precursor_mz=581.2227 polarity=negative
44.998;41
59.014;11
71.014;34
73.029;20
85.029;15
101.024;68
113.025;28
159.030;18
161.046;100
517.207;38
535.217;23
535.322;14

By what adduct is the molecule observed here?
[M+HCOO]-
Determine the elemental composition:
C27H36O11
Assign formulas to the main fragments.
517.207 C27H33O10-; 161.046 C6H9O5-; 101.024 C4H5O3-; 71.014 C3H3O2-; 44.998 CHO2-
What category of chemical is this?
Phenylpropanoids and polyketides > 2-arylbenzofuran flavonoids
Structure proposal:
COc1ccc(C2Oc3c(OC)cc(CCCO)cc3C2COC2OC(CO)C(O)C(O)C2O)cc1OC
Instrument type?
Orbitrap ID-X
Collision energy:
NCE 20
